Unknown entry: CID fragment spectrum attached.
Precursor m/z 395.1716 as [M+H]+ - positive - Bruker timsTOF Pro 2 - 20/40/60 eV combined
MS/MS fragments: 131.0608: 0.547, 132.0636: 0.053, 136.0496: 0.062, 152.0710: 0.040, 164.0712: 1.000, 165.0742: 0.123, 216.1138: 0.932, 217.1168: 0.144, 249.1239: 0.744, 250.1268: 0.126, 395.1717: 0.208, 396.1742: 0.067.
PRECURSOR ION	C21H23N4O4+
FRAGMENTS	249.1239 C13H17N2O3+, 216.1138 C12H14N3O+, 164.0712 C9H10NO2+, 136.0496 C6H6N3O+, 131.0608 C8H7N2+
FORMULA	C21H22N4O4
GROUPS	amide, tertiary amine, nitrile, benzene ring
SMILES	CCN(CC(=O)Nc1cccc(C#N)c1)CC(=O)Nc1ccc2c(c1)OCCO2
